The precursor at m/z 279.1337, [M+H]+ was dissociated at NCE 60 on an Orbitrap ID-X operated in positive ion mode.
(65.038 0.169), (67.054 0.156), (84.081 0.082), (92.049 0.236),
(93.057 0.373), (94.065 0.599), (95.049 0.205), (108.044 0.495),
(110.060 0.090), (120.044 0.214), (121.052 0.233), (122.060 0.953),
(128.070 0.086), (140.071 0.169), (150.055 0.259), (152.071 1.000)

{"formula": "C14H18N2O4", "precursor_ion": "C14H19N2O4+", "smiles": "COCc1cncc(C(=O)N2CCCC(C(=O)O)C2)c1"}
